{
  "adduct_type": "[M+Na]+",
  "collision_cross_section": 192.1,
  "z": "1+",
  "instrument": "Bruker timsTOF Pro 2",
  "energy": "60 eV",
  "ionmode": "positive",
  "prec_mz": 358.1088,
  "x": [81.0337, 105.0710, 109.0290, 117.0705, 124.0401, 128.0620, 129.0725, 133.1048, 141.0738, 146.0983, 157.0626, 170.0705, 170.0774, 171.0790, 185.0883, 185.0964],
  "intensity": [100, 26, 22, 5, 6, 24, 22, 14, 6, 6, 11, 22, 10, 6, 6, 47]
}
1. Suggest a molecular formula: C17H21NO4S
2. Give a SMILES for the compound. CCc1ccc(C(C)NC(=O)c2ccc(CS(C)(=O)=O)o2)cc1
3. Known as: N-[1-(4-ethylphenyl)ethyl]-5-(methanesulfonylmethyl)furan-2-carboxamide
